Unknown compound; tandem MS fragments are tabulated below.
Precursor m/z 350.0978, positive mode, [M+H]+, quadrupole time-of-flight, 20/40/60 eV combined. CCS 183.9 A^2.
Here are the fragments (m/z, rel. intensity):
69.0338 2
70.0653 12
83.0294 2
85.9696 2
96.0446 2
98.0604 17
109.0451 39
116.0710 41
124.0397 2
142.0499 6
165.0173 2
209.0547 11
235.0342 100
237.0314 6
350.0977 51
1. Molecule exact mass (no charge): 349.0896
2. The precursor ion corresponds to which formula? C16H17FN3O3S+
3. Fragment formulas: 235.0342 C11H8FN2OS+, 116.0710 C5H10NO2+, 109.0451 C7H6F+
4. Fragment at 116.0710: C5H10NO2+
5. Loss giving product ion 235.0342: C5H9NO2
6. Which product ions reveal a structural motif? 109.0451 = fluorobenzyl; 70.0653 = pyrrolinium (proline/pyrrolidine immonium)
7. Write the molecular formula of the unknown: C16H16FN3O3S
8. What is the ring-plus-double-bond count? 10
9. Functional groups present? carboxylic acid, urea, benzene ring, pyrrolidine, thiazole, aryl fluoride
10. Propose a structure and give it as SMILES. c1(F)ccccc1Cc1cnc(NC(=O)N2CCC(C(=O)O)C2)s1
11. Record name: 1-({5-[(2-fluorophenyl)methyl]-1,3-thiazol-2-yl}carbamoyl)pyrrolidine-3-carboxylic acid
